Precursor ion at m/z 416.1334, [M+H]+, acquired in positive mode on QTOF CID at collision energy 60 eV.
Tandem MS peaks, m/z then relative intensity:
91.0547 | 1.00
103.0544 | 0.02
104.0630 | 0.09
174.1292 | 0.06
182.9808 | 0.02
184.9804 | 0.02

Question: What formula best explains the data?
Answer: C21H26BrN3O
Question: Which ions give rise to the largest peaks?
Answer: 174.1292 C12H16N+, 104.0630 C8H8+, 91.0547 C7H7+
Question: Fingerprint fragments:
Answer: 91.0547 = benzyl/tropylium
Question: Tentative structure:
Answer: CC(NC(=O)NC1CCN(Cc2ccccc2)CC1)c1ccccc1Br
Question: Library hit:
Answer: 3-(1-benzylpiperidin-4-yl)-1-[(1R)-1-(2-bromophenyl)ethyl]urea
